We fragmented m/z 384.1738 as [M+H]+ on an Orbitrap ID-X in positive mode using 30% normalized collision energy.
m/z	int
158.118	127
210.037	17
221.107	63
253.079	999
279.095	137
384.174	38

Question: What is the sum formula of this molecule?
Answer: C21H25N3O2S
Question: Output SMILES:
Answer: OCCOCCN1CCN(C2=Nc3ccccc3Sc3ccccc32)CC1
Question: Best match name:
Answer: quetiapine
